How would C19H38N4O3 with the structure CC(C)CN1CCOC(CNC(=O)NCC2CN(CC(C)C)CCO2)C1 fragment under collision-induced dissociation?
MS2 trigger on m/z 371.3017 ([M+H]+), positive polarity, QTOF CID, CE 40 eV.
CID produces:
m/e | I(rel) [%] | Ion
----- | ----- | -----
98.060 | 7 | C5H8NO+
100.076 | 2 | C5H10NO+
130.123 | 3 | C7H16NO+
143.082 | 17 | C6H11N2O2+
154.123 | 8 | C9H16NO+
156.139 | 11 | C9H18NO+
173.165 | 13 | C9H21N2O+
199.145 | 100 | C10H19N2O2+
CCS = 198.5
